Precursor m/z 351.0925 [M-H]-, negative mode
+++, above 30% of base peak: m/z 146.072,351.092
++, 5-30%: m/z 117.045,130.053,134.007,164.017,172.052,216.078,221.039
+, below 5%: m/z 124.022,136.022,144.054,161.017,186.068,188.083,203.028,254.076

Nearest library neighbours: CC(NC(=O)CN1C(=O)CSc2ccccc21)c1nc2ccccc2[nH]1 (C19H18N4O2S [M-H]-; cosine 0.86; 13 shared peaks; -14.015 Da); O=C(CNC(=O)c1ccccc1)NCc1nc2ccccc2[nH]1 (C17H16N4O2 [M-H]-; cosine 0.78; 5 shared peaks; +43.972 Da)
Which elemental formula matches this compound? C18H16N4O2S
Give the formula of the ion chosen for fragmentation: C18H15N4O2S-
What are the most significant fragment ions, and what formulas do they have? 172.052 C9H6N3O-, 146.072 C8H8N3-, 117.045 C7H5N2-
Substructure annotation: amide, lactam, thioether, benzene ring, imidazole
What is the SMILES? O=C(CN1C(=O)CSc2ccccc21)NCc1nc2ccccc2[nH]1
MS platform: Bruker timsTOF Pro 2
Which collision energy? stepped 20/40/60 eV
Collision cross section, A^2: 179.8
